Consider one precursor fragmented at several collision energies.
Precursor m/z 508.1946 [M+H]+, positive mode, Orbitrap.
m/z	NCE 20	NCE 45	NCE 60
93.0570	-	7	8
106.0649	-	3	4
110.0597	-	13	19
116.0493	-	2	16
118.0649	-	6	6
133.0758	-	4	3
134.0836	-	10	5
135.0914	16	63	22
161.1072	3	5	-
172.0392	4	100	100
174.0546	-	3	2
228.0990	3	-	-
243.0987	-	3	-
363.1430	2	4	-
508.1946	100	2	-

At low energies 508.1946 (C27H25F3N5O2+) dominates the spectrum; 172.0392 (C10H6NO2+) does so at high energies.
{"formula": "C27H24F3N5O2", "class": "Benzene and substituted derivatives / Anilides", "smiles": "O=C(Nc1cc(C(F)(F)F)ccc1N1CCN(Cc2ccccn2)CC1)c1ccc(-c2ccncc2)o1", "name": "SPHINX31"}
